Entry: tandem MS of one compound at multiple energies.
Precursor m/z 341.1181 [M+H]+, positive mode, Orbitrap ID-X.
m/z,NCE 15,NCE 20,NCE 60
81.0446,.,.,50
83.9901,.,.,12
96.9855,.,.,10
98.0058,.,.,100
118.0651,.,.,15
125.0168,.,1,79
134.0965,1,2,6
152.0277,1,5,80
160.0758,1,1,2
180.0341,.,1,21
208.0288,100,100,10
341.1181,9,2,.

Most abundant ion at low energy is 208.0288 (C7H6N5OS+); at high energy it is 98.0058 (C4H4NS+).
{"formula": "C16H16N6OS", "smiles": "Cn1nnc2c(SCC(=O)N3CCCc4ccccc43)ncnc21"}
